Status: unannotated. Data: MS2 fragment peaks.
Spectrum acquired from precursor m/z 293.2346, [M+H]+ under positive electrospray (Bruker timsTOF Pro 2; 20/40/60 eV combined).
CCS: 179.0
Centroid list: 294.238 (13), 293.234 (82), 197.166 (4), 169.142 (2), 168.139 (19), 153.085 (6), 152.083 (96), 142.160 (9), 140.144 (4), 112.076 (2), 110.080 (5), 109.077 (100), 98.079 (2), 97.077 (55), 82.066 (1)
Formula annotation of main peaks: 152.083 C7H10N3O+; 109.077 C6H9N2+; 97.077 C5H9N2+. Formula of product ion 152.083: C7H10N3O+. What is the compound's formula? C16H28N4O. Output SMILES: Cc1c(CNC(=O)N2CCCCC2CC(C)C)cnn1C.
